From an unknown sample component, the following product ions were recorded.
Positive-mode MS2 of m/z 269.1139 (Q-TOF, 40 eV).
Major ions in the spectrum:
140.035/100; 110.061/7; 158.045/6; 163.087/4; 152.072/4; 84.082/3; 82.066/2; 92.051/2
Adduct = [M+H]+
Formula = C12H16N2O5
Smiles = COCc1cc(C(=O)N2CCCCC2C(=O)O)no1
